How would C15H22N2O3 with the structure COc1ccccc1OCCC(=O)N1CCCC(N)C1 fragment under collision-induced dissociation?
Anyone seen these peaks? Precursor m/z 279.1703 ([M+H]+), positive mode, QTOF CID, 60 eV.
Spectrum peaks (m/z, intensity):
**S [> 30 %]** 122.037 [C7H6O2+] 121.029 [C7H5O2+] 84.082 [C5H10N+]
**M [5–30 %]** 137.108 [C8H13N2+] 82.066 [C5H8N+] 77.039 [C6H5+]
**W [≤ 5 %]** 95.061 [C5H7N2+] 92.026 [C6H4O+] 79.055 [C6H7+] 68.051 [C4H6N+]
CCS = 160.8
